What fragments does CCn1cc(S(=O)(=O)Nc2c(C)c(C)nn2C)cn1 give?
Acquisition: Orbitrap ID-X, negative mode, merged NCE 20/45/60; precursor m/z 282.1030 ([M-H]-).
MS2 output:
intense, above 30% of base peak:
282.102 [C11H16N5O2S-]
moderate, 5-30%:
63.962 [O2S-], 67.030 [C3H3N2-], 95.061 [C5H7N2-]
faint, below 5%:
65.014 [C3HN2-], 79.030 [C4H3N2-], 120.056, 159.023 [C5H7N2O2S-]
